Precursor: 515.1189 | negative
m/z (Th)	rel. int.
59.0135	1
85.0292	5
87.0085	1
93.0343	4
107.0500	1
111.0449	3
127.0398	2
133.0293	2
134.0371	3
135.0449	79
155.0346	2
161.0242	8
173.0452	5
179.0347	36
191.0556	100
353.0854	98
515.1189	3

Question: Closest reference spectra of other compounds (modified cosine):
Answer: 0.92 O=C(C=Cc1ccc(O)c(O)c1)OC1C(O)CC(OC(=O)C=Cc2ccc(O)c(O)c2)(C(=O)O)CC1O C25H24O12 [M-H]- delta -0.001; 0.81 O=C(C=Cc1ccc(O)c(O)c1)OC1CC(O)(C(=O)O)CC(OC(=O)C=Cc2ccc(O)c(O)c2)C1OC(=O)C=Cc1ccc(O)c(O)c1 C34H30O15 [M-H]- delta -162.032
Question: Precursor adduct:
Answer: [M-H]-
Question: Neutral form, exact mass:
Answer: 516.1268
Question: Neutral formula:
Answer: C25H24O12
Question: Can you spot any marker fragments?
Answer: 191.0556 = quinate; 179.0347 = caffeate
Question: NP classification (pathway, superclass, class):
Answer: Shikimates and Phenylpropanoids; Phenylpropanoids (C6-C3)
Question: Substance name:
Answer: Dicaffeoylquinic acid
Question: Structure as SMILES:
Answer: O=C(C=Cc1ccc(O)c(O)c1)OC1CC(O)(C(=O)O)CC(OC(=O)C=Cc2ccc(O)c(O)c2)C1O
Question: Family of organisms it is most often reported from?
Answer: Asteraceae
Question: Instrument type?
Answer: Orbitrap ID-X
Question: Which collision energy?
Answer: NCE 15/20/60 merged
